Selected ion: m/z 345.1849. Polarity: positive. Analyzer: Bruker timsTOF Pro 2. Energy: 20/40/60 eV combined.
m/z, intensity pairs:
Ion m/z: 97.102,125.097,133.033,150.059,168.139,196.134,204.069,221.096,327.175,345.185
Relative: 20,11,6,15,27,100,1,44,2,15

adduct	[M+H]+
neutral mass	344.1770
formula	C16H28N2O4S
fragments	196.134 C11H18NO2+; 168.139 C10H18NO+; 97.102 C7H13+
rdbe	4
smiles	CC(NC(=O)CC1CCCCC1)C(=O)NCC1CCS(=O)(=O)C1
name	2-(2-cyclohexylacetamido)-N-[(1,1-dioxo-1lambda6-thiolan-3-yl)methyl]propanamide
